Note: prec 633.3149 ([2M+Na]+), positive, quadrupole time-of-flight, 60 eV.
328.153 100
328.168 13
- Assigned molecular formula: C17H23NO4
- Composition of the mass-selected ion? C34H46N2NaO8+
